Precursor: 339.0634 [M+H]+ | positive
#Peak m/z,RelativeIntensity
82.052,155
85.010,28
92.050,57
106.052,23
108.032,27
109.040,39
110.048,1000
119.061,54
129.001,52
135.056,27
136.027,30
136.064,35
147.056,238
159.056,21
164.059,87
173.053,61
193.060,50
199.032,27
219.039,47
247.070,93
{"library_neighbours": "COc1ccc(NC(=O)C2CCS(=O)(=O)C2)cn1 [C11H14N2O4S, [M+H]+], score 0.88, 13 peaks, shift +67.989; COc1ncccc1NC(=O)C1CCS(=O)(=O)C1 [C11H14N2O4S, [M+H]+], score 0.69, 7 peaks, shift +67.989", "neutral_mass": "338.0548", "formula": "C12H13F3N2O4S", "fragments": "119.061 C7H7N2+, 110.048 C5H6N2O+, 109.040 C5H5N2O+, 82.052 C4H6N2+", "smiles": "O=C(Nc1ccc(OCC(F)(F)F)nc1)C1CCS(=O)(=O)C1", "instrument": "Bruker timsTOF Pro 2", "collision_energy": "60 eV"}
